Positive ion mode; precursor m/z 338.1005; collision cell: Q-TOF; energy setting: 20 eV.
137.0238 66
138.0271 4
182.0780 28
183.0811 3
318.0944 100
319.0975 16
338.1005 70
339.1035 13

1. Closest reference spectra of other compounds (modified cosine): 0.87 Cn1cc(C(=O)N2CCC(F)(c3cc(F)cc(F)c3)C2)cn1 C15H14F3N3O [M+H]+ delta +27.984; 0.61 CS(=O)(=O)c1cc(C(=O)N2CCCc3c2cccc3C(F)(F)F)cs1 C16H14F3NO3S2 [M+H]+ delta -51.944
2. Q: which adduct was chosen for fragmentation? [M+H]+
3. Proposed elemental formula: C17H14F3NO3
4. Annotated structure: O=C(c1ccc(O)cc1O)N1CCC(F)(c2cc(F)cc(F)c2)C1
